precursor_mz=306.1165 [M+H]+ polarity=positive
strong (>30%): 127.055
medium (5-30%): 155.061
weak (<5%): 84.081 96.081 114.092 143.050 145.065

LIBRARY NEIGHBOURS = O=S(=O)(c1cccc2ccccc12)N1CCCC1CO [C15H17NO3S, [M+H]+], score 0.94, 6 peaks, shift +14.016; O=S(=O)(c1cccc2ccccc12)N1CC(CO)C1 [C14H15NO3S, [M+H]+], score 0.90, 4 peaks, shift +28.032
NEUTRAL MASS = 305.1086
CANDIDATE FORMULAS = C16H19NO3S (+2.2 ppm), C11H14F3N5O2 (-2.4 ppm), C10H22Cl2FN3O2 (+6.3 ppm), C8H16ClN9O2 (-7.6 ppm), C13H23NO3S2 (-8.9 ppm); 37 CHNOPSFCl formulas within 10 ppm
FORMULA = C16H19NO3S
SMILES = c1ccc2cccc(S(=O)(=O)N3CCCC(CO)C3)c2c1
INSTRUMENT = Bruker timsTOF Pro 2
COLLISION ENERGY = 40 eV
CCS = 162.9
